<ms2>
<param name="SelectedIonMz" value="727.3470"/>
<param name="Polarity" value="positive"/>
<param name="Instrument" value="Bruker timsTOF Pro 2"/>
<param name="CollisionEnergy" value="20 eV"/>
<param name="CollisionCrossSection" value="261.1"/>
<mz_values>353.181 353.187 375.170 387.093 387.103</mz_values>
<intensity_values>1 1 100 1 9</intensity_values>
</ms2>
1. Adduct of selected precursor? [2M+Na]+
2. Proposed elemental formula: C21H24N2O3
